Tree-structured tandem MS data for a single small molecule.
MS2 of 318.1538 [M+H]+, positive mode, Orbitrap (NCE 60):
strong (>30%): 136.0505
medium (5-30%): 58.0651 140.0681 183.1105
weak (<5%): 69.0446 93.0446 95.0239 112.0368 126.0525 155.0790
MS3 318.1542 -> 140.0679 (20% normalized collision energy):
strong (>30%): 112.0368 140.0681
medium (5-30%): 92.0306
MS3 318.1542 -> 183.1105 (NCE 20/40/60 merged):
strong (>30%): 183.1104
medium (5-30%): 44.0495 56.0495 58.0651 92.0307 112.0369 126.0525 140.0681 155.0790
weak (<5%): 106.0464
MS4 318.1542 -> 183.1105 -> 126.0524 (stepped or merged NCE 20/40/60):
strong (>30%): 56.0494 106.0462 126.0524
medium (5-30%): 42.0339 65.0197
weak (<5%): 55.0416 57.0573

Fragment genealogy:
C13H19F3N5O+ -(C8H10N4O)-> C5H9F3N+
C13H19F3N5O+ -(C6H5N3O)-> C7H14F3N2+ -(C3H7N)-> C4H7F3N+
FORMULA: C13H18F3N5O
SMILES: c1(NC(=O)N2CCCN(CC(F)(F)F)CC2)ccnc(C)n1
